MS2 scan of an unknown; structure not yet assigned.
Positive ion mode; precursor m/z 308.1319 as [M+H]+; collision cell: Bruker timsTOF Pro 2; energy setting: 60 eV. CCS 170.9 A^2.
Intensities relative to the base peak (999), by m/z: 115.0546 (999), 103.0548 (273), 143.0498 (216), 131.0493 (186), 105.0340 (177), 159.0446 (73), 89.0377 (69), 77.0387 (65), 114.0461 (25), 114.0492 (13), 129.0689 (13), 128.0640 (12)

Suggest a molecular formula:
C16H21NO3S
Report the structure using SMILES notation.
CCCOc1ccc(S(=O)(=O)NC(C)C)c2ccccc12
